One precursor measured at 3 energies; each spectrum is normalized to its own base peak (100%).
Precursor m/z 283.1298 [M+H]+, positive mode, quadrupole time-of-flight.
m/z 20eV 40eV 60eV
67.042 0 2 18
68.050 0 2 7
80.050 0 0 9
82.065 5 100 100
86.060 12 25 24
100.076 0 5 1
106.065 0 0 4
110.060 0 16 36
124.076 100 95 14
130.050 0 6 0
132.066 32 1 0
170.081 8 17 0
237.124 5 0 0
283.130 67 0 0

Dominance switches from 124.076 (C7H10NO+) to 82.065 (C5H8N+) across the collision energy range.
1. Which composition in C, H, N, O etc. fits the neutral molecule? C13H18N2O5
2. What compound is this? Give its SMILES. Cc1noc(C)c1C(C)C(=O)N1CCOCC1C(=O)O
